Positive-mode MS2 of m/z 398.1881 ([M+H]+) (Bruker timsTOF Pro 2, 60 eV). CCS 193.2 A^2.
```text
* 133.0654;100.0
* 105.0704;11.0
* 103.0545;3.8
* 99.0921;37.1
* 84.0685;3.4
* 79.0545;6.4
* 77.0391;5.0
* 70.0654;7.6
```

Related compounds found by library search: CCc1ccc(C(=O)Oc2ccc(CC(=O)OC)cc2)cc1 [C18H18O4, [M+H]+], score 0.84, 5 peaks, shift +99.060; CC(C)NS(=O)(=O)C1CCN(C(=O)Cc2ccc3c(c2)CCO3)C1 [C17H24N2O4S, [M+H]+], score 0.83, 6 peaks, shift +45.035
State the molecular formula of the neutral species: C22H24FN3O3
Main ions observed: 133.0654 C9H9O+, 105.0704 C8H9+, 99.0921 C5H11N2+
Any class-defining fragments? 77.0391 = phenyl
Putative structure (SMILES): O=C(CN1CCN(C(=O)Cc2ccc3c(c2)CCO3)CC1)Nc1ccc(F)cc1
